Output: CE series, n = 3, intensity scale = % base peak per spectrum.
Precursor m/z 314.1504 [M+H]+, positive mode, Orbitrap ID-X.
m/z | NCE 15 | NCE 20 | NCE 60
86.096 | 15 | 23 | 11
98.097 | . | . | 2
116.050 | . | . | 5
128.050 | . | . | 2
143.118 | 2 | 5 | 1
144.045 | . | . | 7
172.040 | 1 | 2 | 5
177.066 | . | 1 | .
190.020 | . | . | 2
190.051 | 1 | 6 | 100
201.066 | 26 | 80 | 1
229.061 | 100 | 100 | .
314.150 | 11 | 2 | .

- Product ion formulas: 229.061 C12H9N2O3+; 201.066 C11H9N2O2+; 86.096 C5H12N+
- Best-fit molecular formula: C17H19N3O3
- Resolved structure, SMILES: c1(C(=O)NCC(=O)N2CCC(C)C2)c[nH]c2ccccc2c1=O
